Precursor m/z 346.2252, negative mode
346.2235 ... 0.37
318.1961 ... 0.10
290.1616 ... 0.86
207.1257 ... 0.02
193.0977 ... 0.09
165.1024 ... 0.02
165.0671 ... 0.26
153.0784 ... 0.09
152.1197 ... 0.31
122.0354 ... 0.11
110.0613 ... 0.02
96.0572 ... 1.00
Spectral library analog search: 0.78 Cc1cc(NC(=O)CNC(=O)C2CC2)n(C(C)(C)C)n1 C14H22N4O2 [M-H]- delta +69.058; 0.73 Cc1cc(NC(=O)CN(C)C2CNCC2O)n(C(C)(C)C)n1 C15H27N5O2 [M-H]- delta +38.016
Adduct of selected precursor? [M-H]-
Formula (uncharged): C18H29N5O2
Peak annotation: 290.1616 C14H20N5O2-, 152.1197 C8H14N3-, 96.0572 C4H6N3-
Count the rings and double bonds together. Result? 7
What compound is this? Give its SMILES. Cc1cc(NC(=O)CNC2CCC(=O)NC23CCC3)n(C(C)(C)C)n1
Any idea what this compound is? N-(1-tert-butyl-3-methyl-1H-pyrazol-5-yl)-2-({6-oxo-5-azaspiro[3.5]nonan-9-yl}amino)acetamide
Which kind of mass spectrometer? Bruker timsTOF Pro 2
Collision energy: 40 eV
Collision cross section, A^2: 200.2
